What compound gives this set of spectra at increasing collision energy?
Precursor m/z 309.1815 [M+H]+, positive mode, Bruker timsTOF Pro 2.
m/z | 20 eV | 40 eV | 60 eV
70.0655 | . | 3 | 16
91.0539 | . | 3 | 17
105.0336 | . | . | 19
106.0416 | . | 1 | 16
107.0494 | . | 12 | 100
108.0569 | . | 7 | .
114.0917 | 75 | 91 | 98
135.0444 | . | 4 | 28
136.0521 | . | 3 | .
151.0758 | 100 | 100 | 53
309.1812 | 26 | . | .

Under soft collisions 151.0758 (C9H11O2+) leads; under hard collisions 107.0494 (C7H7O+) leads.
1. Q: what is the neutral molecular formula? C16H24N2O4
2. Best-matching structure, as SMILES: COc1ccc(CNC(=O)C(C)N2CCOCC2)cc1OC
